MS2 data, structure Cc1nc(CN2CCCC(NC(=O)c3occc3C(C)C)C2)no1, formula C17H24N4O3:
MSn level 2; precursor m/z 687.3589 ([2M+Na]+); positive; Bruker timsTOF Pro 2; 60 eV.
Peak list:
96.079:26
114.089:9
137.062:9
249.161:100
251.164:9
Collision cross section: 249.8
